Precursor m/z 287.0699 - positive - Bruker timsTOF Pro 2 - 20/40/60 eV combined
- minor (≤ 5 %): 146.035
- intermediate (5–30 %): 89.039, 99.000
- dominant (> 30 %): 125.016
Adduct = [M+H]+
Neutral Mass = 286.0621
Candidate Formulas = C14H11ClN4O (+1.7 ppm), C17H9F3O (+7.3 ppm), C9H8F6N4 (-9.4 ppm), C10H15N4O2PS (-9.5 ppm); 54 CHNOPSFCl formulas within 10 ppm
Formula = C14H11ClN4O
Fragments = 125.016 C7H6Cl+; 89.039 C7H5+
Diagnostic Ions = 125.016 = chlorobenzyl
Smiles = O=C(NCc1ccc(Cl)cc1)c1cccc2nn[nH]c12
